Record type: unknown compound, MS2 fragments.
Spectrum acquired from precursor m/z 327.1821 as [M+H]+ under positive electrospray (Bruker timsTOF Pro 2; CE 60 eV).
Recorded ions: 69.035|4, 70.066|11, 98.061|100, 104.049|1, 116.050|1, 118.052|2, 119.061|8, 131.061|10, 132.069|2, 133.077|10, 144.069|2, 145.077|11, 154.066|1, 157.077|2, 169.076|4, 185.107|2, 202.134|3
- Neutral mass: 326.1743
- Identify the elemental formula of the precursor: C18H23N4O2+
- Product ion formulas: 145.077 C9H9N2+; 98.061 C5H8NO+; 70.066 C4H8N+
- Identify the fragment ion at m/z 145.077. C9H9N2+
- What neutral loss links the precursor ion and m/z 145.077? C9H14N2O2
- Identify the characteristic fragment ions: 70.066 = pyrrolinium (proline/pyrrolidine immonium)
- From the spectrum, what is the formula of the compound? C18H22N4O2
- rdbe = 10
- Substructures: amide; lactam; pyridine; piperidine
- Structure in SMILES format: O=C1CCCN1CC(=O)N1CCCC(c2c[nH]c3ncccc23)C1
